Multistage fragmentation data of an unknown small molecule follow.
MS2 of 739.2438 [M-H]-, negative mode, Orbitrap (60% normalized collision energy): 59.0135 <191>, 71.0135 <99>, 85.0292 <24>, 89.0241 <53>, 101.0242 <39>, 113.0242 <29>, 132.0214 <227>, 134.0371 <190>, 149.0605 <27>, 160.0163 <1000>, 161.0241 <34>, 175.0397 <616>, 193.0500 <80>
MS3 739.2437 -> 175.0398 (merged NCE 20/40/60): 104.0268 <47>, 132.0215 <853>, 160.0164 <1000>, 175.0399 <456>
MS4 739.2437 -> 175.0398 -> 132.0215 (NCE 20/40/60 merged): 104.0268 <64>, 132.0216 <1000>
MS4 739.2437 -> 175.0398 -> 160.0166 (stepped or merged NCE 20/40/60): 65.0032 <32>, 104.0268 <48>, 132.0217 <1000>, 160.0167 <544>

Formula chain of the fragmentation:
C34H43O18- -(C24H36O15)-> C10H7O3- -(C2H3O)-> C8H4O2-
C34H43O18- -(C24H36O15)-> C10H7O3- -(CH3)-> C9H4O3-
formula: C34H44O18
smiles: COc1cc(C=CC(=O)OC(C)(C)C(OC2OC(CO)C(O)C(O)C2O)C(=O)OCc2ccc(OC3OC(CO)C(O)C(O)C3O)cc2)ccc1O
